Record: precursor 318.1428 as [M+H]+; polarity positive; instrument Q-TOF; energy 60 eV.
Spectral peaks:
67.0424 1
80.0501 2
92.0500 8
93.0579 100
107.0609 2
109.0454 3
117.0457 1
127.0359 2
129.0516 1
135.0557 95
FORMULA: C14H18F3N3O2
SMILES: C(NC(=O)N1CCC(C(O)C(F)(F)F)CC1)c1cccnc1
